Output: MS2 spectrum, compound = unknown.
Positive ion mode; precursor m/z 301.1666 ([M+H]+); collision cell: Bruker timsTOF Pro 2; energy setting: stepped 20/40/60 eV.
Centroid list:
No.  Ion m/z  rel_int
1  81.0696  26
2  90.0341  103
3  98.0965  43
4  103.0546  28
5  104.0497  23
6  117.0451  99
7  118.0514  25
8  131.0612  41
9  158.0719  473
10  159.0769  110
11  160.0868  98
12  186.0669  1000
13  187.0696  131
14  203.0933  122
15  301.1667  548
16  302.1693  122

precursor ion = C16H21N4O2+
formula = C16H20N4O2
smiles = c1(-c2nnc(C)[nH]2)ccc(C(=O)NC2CCOC2(C)C)cc1
